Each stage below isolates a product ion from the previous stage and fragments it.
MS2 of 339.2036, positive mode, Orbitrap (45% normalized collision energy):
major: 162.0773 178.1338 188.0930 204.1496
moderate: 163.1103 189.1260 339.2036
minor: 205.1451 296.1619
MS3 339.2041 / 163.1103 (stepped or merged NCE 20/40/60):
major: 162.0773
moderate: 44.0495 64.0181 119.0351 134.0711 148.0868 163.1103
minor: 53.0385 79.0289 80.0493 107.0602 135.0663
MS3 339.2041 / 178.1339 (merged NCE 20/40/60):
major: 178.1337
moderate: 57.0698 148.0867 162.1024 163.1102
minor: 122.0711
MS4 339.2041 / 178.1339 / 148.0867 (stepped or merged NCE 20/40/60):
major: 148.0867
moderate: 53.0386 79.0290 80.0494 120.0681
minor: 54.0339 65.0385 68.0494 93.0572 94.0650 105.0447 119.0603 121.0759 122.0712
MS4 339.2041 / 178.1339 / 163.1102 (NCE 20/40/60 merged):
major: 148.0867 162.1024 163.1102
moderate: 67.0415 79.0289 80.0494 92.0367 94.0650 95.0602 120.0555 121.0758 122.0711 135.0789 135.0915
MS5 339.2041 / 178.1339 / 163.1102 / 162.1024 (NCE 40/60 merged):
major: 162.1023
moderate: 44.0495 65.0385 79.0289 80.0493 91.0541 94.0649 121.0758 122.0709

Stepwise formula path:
C17H23N8+, minus C8H10N5 gives C9H13N3+
C17H23N8+, minus C7H7N5 gives C10H16N3+, minus C2H6 gives C8H10N3+
C17H23N8+, minus C7H7N5 gives C10H16N3+, minus CH3 gives C9H13N3+, minus H gives C9H12N3+
- What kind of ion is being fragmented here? [M+H]+
- Top-ranked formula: C17H22N8
- Predicted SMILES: CC(C)(C)c1ccc(N2CCN(c3ncnc4[nH]ncc34)CC2)nn1
